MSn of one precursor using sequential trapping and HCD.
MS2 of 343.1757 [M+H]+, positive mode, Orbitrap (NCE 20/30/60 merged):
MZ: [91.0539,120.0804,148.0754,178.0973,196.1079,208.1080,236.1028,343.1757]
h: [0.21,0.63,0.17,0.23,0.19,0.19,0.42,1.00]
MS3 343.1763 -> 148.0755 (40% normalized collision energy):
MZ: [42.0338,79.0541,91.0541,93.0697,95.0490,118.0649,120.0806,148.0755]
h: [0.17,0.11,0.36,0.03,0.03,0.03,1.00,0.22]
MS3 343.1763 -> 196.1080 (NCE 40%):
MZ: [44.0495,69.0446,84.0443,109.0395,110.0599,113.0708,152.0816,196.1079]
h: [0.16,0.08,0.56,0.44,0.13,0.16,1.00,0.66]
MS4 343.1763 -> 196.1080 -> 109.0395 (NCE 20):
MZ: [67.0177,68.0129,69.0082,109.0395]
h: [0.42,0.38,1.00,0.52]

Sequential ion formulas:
C18H23N4O3+ -(C9H13N3O2)-> C9H10NO+
C18H23N4O3+ -(C9H9NO)-> C9H14N3O2+ -(C4H9NO)-> C5H5N2O+
Question: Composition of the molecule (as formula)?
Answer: C18H22N4O3
Question: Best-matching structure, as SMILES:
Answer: Cc1cc(=O)n(CC(=O)N(C)c2ccccc2)c(N2CCOCC2)n1
Question: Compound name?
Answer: N-METHYL-2-[4-METHYL-2-(MORPHOLIN-4-YL)-6-OXO-1,6-DIHYDROPYRIMIDIN-1-YL]-N-PHENYLACETAMIDE
